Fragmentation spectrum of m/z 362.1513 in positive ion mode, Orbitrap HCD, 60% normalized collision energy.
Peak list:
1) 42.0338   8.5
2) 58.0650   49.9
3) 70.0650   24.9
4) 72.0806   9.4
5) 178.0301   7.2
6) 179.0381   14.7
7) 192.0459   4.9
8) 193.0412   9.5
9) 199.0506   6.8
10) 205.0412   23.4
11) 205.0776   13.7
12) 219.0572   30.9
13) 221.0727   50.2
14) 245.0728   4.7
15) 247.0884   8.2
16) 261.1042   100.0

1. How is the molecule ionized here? [M+H]+
2. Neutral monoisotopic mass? 361.1438
3. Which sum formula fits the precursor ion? C18H21FN3O4+
4. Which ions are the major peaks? 261.1042 C14H14FN2O2+; 221.0727 C11H10FN2O2+; 219.0572 C11H8FN2O2+; 70.0650 C4H8N+; 58.0650 C3H8N+
5. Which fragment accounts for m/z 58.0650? C3H8N+
6. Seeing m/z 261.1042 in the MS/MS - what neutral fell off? C4H7NO2
7. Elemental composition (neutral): C18H20FN3O4
8. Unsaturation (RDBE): 10
9. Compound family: Organoheterocyclic compounds > Quinolines and derivatives > Quinoline carboxylic acids
10. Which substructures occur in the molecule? carboxylic acid; tertiary amine; aniline nitrogen; benzene ring; pyridine; piperazine; aryl fluoride
11. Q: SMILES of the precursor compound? CC1COc2c(N3CCN(C)CC3)c(F)cc3c(=O)c(C(=O)O)cn1c23
12. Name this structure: Levofloxacin
